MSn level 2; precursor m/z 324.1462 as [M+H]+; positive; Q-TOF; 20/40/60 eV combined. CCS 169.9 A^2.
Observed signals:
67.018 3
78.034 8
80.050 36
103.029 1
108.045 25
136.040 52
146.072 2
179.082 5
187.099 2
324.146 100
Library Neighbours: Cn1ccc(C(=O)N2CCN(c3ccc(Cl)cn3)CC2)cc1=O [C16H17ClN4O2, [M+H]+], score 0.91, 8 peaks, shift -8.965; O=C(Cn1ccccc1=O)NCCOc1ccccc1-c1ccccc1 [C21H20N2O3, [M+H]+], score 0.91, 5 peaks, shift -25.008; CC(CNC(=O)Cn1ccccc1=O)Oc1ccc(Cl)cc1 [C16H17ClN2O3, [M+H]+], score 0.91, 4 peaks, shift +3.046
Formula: C17H17N5O2
Smiles: Cn1ccc(C(=O)N2CCN(c3cc(C#N)ccn3)CC2)cc1=O
Name: 2-[4-(1-methyl-2-oxo-1,2-dihydropyridine-4-carbonyl)piperazin-1-yl]pyridine-4-carbonitrile
